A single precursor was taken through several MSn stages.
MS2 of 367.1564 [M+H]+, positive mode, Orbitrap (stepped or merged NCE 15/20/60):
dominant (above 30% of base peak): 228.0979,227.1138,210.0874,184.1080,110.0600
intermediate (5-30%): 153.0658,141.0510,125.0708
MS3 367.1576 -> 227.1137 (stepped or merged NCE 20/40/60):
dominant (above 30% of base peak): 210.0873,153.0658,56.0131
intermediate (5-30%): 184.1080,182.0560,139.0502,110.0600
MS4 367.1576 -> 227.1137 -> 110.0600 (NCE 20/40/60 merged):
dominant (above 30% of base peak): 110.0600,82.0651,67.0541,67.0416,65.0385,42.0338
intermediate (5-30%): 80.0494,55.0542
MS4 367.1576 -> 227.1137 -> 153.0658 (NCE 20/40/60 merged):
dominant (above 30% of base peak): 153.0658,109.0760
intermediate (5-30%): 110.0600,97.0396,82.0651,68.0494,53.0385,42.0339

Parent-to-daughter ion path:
C17H21F2N4O3+ -(C8H6F2)-> C9H15N4O3+ -(C3H7N3O2)-> C6H8NO+
C17H21F2N4O3+ -(C8H6F2)-> C9H15N4O3+ -(C2H6N2O)-> C7H9N2O2+
{"formula": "C17H20F2N4O3", "smiles": "CC(NC(=O)N1CCC2(CC1)NC(=O)N(C)C2=O)c1cccc(F)c1F"}
